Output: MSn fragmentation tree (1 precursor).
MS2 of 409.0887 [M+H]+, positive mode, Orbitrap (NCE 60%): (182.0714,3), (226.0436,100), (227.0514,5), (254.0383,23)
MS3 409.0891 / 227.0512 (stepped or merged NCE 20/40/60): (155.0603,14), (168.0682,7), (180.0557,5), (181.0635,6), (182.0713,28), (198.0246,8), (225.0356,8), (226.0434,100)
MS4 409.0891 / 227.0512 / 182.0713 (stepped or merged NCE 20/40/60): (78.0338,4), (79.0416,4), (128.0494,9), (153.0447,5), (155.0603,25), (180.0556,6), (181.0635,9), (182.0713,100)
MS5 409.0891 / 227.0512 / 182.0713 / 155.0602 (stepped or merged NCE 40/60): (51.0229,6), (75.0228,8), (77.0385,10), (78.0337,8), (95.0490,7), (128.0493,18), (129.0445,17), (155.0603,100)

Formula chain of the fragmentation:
C21H18ClN4OS+, minus C9H9ClNO gives C12H9N3S+, minus CHS gives C11H8N3+, minus CHN gives C10H7N2+
{"formula": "C21H17ClN4OS", "smiles": "c1cc(-c2ccc3c(N)c(C(=O)NCCc4ccc(Cl)cc4)sc3n2)ccn1"}
